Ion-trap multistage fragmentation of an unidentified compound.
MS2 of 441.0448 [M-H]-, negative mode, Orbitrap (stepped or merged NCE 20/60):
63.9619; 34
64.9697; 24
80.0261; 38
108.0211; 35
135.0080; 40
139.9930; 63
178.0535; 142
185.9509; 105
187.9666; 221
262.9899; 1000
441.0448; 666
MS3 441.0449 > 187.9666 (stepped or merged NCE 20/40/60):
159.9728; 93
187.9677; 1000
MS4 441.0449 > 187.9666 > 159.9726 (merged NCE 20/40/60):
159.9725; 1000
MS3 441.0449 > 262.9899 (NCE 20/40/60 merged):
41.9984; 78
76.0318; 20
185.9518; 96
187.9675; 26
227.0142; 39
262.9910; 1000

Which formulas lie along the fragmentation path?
C19H19Cl2N2O4S- -(C12H15NO3S)-> C7H4Cl2NO- -(CO)-> C6H4Cl2N-
{"formula": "C19H20Cl2N2O4S", "smiles": "CC1CN(S(=O)(=O)c2ccc(C(=O)Nc3cc(Cl)cc(Cl)c3)cc2)CC(C)O1"}
